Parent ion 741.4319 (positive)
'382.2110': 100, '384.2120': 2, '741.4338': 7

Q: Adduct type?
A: [2M+Na]+
Q: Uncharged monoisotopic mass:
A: 359.2209
Q: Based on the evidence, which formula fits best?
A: C20H29N3O3
Q: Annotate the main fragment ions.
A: 382.2110 C20H29N3NaO3+
Q: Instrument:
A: Bruker timsTOF Pro 2
Q: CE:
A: 20 eV
Q: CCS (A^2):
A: 281.2
